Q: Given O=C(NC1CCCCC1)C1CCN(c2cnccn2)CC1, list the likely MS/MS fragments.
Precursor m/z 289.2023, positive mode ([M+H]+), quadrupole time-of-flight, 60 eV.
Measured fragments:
strong (>30%): 108.057 134.072 79.029
medium (5-30%): 81.045 82.065 107.061 162.103 120.057 146.072 160.088 93.058 133.064 119.061 172.087 80.050 96.057
